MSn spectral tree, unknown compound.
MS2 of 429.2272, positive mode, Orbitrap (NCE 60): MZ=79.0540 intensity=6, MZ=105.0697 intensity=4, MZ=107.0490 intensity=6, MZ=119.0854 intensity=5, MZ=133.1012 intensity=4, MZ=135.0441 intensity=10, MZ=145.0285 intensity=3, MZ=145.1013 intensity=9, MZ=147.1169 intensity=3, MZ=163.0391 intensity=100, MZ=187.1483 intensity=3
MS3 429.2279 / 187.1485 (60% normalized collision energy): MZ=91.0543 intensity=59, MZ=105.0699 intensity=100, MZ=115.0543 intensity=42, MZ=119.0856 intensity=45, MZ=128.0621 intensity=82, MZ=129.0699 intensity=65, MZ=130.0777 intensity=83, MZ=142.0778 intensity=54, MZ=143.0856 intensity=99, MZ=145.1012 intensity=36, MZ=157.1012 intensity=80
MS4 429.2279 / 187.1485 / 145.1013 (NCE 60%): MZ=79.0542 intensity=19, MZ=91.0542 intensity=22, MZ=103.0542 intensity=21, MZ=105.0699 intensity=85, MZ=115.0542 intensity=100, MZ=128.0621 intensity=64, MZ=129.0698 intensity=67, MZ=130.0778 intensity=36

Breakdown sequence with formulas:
C25H33O6+, minus C11H14O6 gives C14H19+, minus C3H6 gives C11H13+
ADDUCT: [M+H-H2O]+
FORMULA: C25H34O7
CLASS: Organoheterocyclic compounds / Benzofurans
SMILES: CC(=O)OC1C(O)CC2(C)C(CCC(C)C23Cc2c(O)cc(CO)c(C=O)c2O3)C1(C)C
MAIN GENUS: Stachybotrys
